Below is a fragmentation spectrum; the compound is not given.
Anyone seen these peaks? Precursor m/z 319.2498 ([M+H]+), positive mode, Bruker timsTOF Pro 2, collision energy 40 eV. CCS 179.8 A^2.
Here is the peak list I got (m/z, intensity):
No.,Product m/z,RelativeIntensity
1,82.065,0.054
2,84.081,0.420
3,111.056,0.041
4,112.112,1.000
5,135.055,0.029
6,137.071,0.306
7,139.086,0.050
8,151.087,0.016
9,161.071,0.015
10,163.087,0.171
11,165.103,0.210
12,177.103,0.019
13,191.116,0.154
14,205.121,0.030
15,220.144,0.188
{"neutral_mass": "318.2420", "precursor_ion": "C18H31N4O+", "fragments": "220.144 C12H18N3O+; 165.103 C9H13N2O+; 137.071 C7H9N2O+; 112.112 C7H14N+; 84.081 C5H10N+", "formula": "C18H30N4O", "rdbe": "6", "groups": "tertiary amine, aniline nitrogen, pyridine, piperazine, pyrrolidine", "smiles": "CCOc1cccc(N2CCN(CCC3CCCN3C)CC2)n1"}
